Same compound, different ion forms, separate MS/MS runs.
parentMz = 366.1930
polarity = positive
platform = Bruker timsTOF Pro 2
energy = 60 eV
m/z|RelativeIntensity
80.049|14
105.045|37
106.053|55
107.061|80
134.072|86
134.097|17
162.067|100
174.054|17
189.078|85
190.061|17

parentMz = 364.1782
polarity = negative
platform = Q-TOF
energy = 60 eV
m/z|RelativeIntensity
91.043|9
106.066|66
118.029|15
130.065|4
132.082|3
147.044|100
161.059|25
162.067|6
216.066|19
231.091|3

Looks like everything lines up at 365.1857 from 366.1930 as [M+H]+, 365.1855 from 364.1782 as [M-H]- neutral.
Neutral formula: C20H23N5O2
What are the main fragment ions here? from the [M-H]- precursor, 216.066 C10H8N4O2-, 162.067 C8H8N3O-, 130.065 C9H8N-, 106.066 C7H8N-, 91.043 C6H5N-
Please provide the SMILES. Cc1cccc(N2CCN(C(=O)c3cc(C)nc4c3c(=O)[nH]n4C)CC2)c1
Record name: 1,6-dimethyl-4-[4-(3-methylphenyl)piperazine-1-carbonyl]-1H,2H,3H-pyrazolo[3,4-b]pyridin-3-one
